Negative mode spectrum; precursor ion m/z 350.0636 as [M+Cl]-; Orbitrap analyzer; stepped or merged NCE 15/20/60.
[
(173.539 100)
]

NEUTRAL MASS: 315.0943
CANDIDATE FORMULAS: C12H12F3N5O2 (-0.4 ppm), C8H18ClN5O6 (-1.1 ppm), C9H22ClN5OS2 (-3.9 ppm), C16H20Cl2FN (-4.7 ppm); 24 CHNOPSFCl formulas within 5 ppm
FORMULA: C12H12F3N5O2
